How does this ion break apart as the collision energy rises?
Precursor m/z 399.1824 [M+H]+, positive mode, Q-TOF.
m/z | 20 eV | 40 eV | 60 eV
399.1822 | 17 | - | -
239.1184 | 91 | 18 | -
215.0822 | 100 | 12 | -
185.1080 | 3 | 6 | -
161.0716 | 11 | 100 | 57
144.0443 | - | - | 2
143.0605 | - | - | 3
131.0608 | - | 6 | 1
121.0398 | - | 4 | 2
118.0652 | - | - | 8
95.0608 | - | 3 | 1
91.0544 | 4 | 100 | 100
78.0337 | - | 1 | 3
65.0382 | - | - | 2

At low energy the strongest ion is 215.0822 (C12H11N2O2+), but at high energy 91.0544 (C7H7+) outgrows it.
Question: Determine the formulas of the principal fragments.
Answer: 239.1184 C15H15N2O+, 215.0822 C12H11N2O2+, 161.0716 C9H9N2O+, 91.0544 C7H7+
Question: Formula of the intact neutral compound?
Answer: C24H22N4O2
Question: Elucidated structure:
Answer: Cc1cccc2c(=O)n(CCC(=O)N(Cc3ccccc3)c3ccccn3)cnc12
